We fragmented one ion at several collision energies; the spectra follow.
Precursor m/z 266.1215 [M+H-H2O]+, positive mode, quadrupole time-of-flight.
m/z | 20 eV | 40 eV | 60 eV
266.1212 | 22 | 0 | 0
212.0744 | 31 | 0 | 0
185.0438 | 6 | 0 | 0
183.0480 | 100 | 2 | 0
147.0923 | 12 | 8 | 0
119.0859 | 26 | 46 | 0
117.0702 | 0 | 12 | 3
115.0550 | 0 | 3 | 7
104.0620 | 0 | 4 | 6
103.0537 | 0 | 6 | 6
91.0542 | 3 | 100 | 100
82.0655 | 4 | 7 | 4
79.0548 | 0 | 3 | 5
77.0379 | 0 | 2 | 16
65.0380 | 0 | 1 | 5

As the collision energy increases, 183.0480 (C9H11O2S+) gives way to 91.0542 (C7H7+) as the dominant ion.
{"fragments": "212.0744 C10H14NO2S+; 183.0480 C9H11O2S+; 119.0859 C9H11+; 117.0702 C9H9+; 91.0542 C7H7+; 77.0379 C6H5+", "formula": "C14H21NO3S", "smiles": "CCCc1ccc(S(=O)(=O)N2CCC(O)CC2)cc1"}
